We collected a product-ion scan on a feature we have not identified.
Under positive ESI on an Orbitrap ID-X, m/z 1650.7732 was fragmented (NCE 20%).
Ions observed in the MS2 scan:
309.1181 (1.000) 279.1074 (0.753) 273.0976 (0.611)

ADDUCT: [M+NH4]+
FORMULA: C74H120O39
CLASS: Prenol lipids / Terpene glycosides
SMILES: CC1OC(OC2C(OC(=O)C34CCC(C)(C)CC3C3=CCC5C6(C)CCC(OC7OC(COC8OCC(O)C(O)C8OC8OCC(O)C(O)C8O)C(O)C(O)C7O)C(C)(C)C6CCC5(C)C3(C)CC4O)OC(CO)C(O)C2O)C(OC2OC(CO)C(O)C(O)C2O)C(O)C1OC1OCC(O)C(OC2OCC(O)C(O)C2O)C1O
